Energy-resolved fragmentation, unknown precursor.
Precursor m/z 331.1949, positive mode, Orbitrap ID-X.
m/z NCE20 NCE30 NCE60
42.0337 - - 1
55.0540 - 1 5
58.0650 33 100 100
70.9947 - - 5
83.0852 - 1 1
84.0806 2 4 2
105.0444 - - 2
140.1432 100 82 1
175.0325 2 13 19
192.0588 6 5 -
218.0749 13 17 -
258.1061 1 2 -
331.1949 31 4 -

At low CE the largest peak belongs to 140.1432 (C9H18N+); by high CE, 58.0650 (C3H8N+) is largest.
Which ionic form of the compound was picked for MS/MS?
[M+H]+
Determine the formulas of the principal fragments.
218.0749 C11H12N3S+; 175.0325 C9H7N2S+; 140.1432 C9H18N+; 58.0650 C3H8N+
What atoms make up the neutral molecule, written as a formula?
C18H26N4S
Best-matching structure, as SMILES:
CC1(C)CC(NCc2csc(-c3ccccn3)n2)CC(C)(C)N1
